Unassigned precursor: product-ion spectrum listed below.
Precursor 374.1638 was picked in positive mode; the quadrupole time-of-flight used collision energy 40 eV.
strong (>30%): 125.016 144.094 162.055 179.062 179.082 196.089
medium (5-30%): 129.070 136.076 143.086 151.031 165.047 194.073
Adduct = [M+H]+
Formula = C20H24ClN3O2
Smiles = CCc1c(C(=O)N2CCC(c3ccc(Cl)cc3)CC2)[nH]c(C)c1C(N)=O
Name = 5-[4-(4-chlorophenyl)piperidine-1-carbonyl]-4-ethyl-2-methyl-1H-pyrrole-3-carboxamide
